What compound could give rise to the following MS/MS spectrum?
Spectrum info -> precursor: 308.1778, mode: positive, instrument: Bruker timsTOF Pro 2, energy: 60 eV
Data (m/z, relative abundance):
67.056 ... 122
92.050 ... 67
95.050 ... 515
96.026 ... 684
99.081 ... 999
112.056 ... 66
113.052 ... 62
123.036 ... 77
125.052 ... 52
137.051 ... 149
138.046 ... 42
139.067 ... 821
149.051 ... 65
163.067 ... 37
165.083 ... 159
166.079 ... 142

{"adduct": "[M+H]+", "formula": "C16H22FN3O2", "smiles": "COC1(C(=O)N2CCN(c3cccc(F)n3)CC2)CCCC1"}
